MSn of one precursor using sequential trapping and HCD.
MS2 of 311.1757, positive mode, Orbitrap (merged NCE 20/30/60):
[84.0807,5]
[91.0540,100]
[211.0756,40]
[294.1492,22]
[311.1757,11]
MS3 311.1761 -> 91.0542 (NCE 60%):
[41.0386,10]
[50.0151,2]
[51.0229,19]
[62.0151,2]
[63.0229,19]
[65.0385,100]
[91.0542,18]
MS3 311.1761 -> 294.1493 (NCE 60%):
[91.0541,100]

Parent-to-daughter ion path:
C19H23N2O2+ -(C12H16N2O2)-> C7H7+
C19H23N2O2+ -(H3N)-> C19H20NO2+
1. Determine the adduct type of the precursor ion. [M+H]+
2. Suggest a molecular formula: C19H22N2O2
3. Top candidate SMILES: NC1(CNC(=O)c2ccc(OCc3ccccc3)cc2)CCC1
